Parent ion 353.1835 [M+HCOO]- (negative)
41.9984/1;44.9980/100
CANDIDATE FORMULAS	C15H24N4O3 (+1.5 ppm), C13H26F2N4S (+2.2 ppm), C12H25FN4O4 (-2.2 ppm), C15H32O2S2 (+3.0 ppm), C13H29N2O4P (-3.9 ppm); 8 CHNOPSFCl formulas within 5 ppm
FORMULA	C15H24N4O3
SMILES	O=C(Nc1cnn(CC2CCCO2)c1)NC1CCC(O)CC1
INSTRUMENT	Orbitrap ID-X
COLLISION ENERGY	60% (normalized)
